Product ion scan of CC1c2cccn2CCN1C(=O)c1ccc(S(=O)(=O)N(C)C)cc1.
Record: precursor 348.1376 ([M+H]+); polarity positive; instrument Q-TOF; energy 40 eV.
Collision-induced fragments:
92.0173, 8 "C2H6NOS+"
94.0656, 13 "C6H8N+"
105.0341, 3 "C7H5O+"
120.0816, 5 "C8H10N+"
121.0773, 2 "C7H9N2+"
147.0686, 46 "C9H9NO+"
148.0763, 100 "C9H10NO+"
191.1191, 7
197.0840, 3 "C13H11NO+"
212.0386, 49 "C9H10NO3S+"
255.0806, 68 "C11H15N2O3S+"
305.0971, 2 "C15H17N2O3S+"
